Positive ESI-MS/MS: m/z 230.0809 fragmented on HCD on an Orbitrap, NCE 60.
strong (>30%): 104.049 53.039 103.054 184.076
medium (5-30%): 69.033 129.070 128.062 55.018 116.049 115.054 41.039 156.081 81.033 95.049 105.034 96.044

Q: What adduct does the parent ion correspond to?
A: [M+H]+
Q: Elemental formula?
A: C13H11NO3
Q: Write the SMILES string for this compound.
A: O=C(O)c1nc(-c2ccccc2)oc1C1CC1
Q: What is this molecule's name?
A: 5-CYCLOPROPYL-2-PHENYL-1,3-OXAZOLE-4-CARBOXYLIC ACID
